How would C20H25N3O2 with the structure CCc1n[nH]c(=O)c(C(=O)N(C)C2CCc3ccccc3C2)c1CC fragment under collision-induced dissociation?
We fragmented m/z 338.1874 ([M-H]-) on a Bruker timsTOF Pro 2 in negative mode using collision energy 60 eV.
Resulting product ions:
strong (>30%): 136.065 151.088
medium (5-30%): 69.035 123.056
weak (<5%): 108.057 135.069 149.073
CCS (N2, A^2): 188.2
